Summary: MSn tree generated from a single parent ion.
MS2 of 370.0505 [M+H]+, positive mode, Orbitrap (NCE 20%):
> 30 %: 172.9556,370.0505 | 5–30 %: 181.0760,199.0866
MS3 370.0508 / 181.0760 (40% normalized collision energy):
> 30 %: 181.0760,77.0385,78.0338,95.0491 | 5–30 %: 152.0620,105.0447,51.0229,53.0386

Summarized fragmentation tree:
C19H14Cl2N3O+, minus C7H5Cl2NO gives C12H9N2+
- Formula: C19H13Cl2N3O
- Proposed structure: c1(Cl)cc(Cl)ccc1C(=O)NN=C(c1ccccc1)c1cccnc1
